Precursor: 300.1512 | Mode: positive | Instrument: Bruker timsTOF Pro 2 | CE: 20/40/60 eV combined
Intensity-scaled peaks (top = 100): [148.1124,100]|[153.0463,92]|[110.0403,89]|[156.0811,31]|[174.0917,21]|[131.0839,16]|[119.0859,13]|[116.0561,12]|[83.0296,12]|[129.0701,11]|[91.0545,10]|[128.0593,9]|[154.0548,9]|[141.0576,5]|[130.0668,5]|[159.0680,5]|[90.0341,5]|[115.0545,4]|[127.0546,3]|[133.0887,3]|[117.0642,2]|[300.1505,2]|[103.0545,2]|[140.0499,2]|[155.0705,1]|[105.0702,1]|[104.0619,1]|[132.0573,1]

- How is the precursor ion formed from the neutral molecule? [M+H]+
- What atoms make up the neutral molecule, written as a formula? C17H18FN3O
- Suggested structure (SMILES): Cc1ccc2c(c1)CCN(C(=O)NCc1ncccc1F)C2
